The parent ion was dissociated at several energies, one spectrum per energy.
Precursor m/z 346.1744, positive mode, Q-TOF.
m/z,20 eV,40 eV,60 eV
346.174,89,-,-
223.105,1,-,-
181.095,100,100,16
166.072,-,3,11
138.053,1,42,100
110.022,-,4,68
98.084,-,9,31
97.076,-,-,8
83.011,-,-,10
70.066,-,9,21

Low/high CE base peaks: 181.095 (C7H12F3N2+) / 138.053 (C5H7F3N+).
1. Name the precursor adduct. [M+H]+
2. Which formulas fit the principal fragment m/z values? 181.095 C7H12F3N2+, 166.072 C6H9F3N2+, 138.053 C5H7F3N+, 110.022 C3H3F3N+, 98.084 C5H10N2+, 70.066 C4H8N+
3. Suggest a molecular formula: C16H22F3N3O2
4. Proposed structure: COc1ccccc1NC(=O)CCN1CCN(CC(F)(F)F)CC1
